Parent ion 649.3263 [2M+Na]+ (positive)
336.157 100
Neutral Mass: 313.1678
Formula: C19H23NO3
Precursor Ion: C38H46N2NaO6+
Instrument: Bruker timsTOF Pro 2
Collision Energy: 40 eV
Ccs: 262.9
